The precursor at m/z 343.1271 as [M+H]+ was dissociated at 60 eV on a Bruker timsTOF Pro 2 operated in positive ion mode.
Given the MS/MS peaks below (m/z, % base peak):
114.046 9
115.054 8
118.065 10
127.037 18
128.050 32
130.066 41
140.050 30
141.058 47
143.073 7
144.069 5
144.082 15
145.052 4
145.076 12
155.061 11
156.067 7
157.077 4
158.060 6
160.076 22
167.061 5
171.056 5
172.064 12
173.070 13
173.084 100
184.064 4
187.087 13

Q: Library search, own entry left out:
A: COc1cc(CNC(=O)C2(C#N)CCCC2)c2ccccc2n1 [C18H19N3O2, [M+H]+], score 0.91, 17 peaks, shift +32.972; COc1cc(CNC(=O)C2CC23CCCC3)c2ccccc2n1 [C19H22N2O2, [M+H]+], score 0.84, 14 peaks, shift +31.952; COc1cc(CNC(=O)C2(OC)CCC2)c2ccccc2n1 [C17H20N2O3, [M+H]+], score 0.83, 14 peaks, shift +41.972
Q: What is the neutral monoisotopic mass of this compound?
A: 342.1191
Q: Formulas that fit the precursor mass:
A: C19H19FN2OS (-1.1 ppm), C16H17F3N2O3 (+2.0 ppm), C20H20FO2P (+3.9 ppm), C18H24ClFOS (-6.5 ppm), C11H15F5N6O (-8.6 ppm); 78 CHNOPSFCl formulas within 10 ppm
Q: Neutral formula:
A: C16H17F3N2O3
Q: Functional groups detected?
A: amide, methoxy, benzene ring, pyridine, trifluoromethyl
Q: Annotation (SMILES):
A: COc1cc(CNC(=O)C(C)OCC(F)(F)F)c2ccccc2n1
